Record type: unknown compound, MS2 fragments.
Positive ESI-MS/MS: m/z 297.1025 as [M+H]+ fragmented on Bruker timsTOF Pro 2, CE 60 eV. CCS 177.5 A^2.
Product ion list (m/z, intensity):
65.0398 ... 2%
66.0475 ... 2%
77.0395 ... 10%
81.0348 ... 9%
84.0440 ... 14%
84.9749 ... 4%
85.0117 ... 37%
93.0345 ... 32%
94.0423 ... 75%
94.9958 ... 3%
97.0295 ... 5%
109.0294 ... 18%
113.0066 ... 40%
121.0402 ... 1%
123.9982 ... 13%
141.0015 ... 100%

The [M+H]+ assignment implies a neutral mass of 297.1025 - 1.0073 = 296.0952 Da.
Got 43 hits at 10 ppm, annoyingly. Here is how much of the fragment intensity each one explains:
C9H17FN4O4S -0.8 ppm, 100%
C10H21N2O4PS -2.5 ppm, 100%
C12H16N4O3S +3.1 ppm, 100%
Parsimony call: C12H16N4O3S (+3.1 ppm, RDBE 7) beats C9H17FN4O4S, which covers the fragments equally but needs more heteroatom kinds.
The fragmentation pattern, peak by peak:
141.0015 C6H5O2S+, loss of C6H12N4O
113.0066 C5H5OS+, loss of C7H12N4O2
93.0345 C6H5O+, loss of C6H12N4O2S
77.0395 C6H5+, loss of C6H12N4O3S; phenyl
These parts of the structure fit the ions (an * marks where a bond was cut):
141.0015 *c1ccc(S(*)(=O)=O)cc1
93.0345 *Oc1ccc(*)cc1
77.0395 *c1ccc(*)cc1
Everything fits CC(C)COc1ccc(S(=O)(=O)Nc2c[nH]nn2)cc1, a C12H16N4O3S molecule.
